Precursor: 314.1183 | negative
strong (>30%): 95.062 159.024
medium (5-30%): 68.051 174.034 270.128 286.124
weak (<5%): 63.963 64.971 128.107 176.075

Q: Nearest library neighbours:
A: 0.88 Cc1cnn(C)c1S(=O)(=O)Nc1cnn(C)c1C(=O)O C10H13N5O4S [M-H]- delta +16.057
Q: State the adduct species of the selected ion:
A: [M-H]-
Q: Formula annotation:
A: C13H21N3O4S
Q: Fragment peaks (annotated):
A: 286.124 C12H20N3O3S-, 270.128 C12H20N3O2S-, 174.034 C5H8N3O2S-, 159.024 C5H7N2O2S-, 95.062 C5H7N2-, 68.051 C4H6N-
Q: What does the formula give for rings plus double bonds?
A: 5
Q: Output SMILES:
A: Cc1cnn(C)c1S(=O)(=O)N1CCCCCCC1C(=O)O
Q: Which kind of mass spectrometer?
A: Bruker timsTOF Pro 2
Q: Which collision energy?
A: 40 eV
Q: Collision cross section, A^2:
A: 167.2
